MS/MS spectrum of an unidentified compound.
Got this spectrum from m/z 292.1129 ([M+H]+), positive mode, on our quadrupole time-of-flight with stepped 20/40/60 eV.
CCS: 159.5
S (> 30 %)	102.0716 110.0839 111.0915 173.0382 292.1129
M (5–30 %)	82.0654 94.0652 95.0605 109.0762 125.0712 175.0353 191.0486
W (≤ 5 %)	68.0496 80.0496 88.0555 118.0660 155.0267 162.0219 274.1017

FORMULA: C11H18FN3O3S
GROUPS: alcohol; sulfonamide; pyrrolidine; pyrazole
SMILES: C1(F)CC(CO)N(S(=O)(=O)c2c(C)nn(C)c2C)C1
